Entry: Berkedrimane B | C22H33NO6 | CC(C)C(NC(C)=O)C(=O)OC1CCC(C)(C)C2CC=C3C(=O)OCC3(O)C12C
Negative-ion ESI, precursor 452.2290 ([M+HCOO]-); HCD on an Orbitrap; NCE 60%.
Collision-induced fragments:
mz=147.045, h=100, ann=C9H7O2-; mz=140.071, h=68, ann=C7H10NO2-; mz=125.024, h=54, ann=C6H5O3-; mz=265.143, h=37, ann=C15H21O4-; mz=44.998, h=26, ann=CHO2-; mz=112.076, h=21, ann=C6H10NO-; mz=191.107, h=13, ann=C12H15O2-; mz=231.102, h=11, ann=C14H15O3-; mz=247.133, h=11, ann=C15H19O3-; mz=203.143, h=10, ann=C14H19O-; mz=71.050, h=9, ann=C4H7O-; mz=58.006, h=9, ann=C2H2O2-
